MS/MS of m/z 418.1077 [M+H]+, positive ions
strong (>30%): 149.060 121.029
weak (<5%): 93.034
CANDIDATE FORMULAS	C14H22F2NO9P (+1.0 ppm), C15H21ClF4N3O2P (+2.0 ppm), C19H19N3O6S (+2.3 ppm), C20H12FN7O3 (+4.5 ppm), C28H13F2NO (+9.4 ppm); 211 CHNOPSFCl formulas within 10 ppm
FORMULA	C19H19N3O6S
PRECURSOR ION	C19H20N3O6S+
SMILES	CCOc1ccccc1C(=O)Oc1cc(N)n(S(=O)(=O)c2ccc(OC)cc2)n1
INSTRUMENT	Bruker timsTOF Pro 2
COLLISION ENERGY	40 eV
CCS	285.6
